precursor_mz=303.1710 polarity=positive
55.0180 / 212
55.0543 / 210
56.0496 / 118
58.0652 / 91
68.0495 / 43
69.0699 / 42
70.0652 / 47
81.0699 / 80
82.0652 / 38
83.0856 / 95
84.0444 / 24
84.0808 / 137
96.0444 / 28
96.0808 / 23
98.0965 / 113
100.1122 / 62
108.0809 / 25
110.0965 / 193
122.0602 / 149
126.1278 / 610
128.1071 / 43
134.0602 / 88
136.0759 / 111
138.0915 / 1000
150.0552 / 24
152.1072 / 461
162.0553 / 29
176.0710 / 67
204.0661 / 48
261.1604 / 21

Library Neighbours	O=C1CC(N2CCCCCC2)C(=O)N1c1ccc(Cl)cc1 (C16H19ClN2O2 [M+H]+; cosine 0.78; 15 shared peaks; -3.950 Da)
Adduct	[M+H]+
Neutral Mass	302.1630
Formula	C17H22N2O3
Precursor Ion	C17H23N2O3+
Fragments	152.1072 C9H14NO+; 138.0915 C8H12NO+; 126.1278 C8H16N+; 55.0543 C4H7+; 55.0180 C3H3O+
Diagnostic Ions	84.0808 = tetrahydropyridinium (piperidine type)
Smiles	COc1ccc(N2C(=O)CC(N3CCC(C)CC3)C2=O)cc1
Name	1-(4-Methoxyphenyl)-3-(4-methyl-1-piperidinyl)-2,5-pyrrolidinedione
Instrument	Orbitrap ID-X
Collision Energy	NCE 60
